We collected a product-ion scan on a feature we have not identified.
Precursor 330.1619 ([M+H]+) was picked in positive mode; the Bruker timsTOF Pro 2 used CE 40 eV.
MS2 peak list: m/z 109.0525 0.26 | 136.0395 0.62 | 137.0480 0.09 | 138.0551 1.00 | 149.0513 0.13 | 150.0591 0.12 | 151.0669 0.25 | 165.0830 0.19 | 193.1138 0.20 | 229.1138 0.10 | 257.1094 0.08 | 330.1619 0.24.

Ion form [M+H]+; neutral M computed as 330.1619 - 1.0073 = 329.1546.
40 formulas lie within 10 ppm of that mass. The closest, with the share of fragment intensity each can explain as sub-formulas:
C19H24NO2P +0.5 ppm, 97%
C15H21F2N3O3 -1.4 ppm, 94%
C18H20FN3O2 +2.0 ppm, 97%
C16H25FNO3P -3.0 ppm, 94%
No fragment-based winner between C18H20FN3O2 and C19H24NO2P; C18H20FN3O2 is assigned (+2.0 ppm, RDBE 10).
Peak-by-peak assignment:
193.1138 C11H14FN2+, loss of C7H7NO2
151.0669 C8H8FN2+, loss of C10H13NO2
138.0551 C7H8NO2+, loss of C11H13FN2
136.0395 C7H6NO2+, loss of C11H15FN2
109.0525 C6H7NO+, loss of C12H14FN2O
Hence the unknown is Cn1cc(C(=O)N2CCN(CCC)c3ccc(F)cc32)ccc1=O, corresponding to C18H20FN3O2.
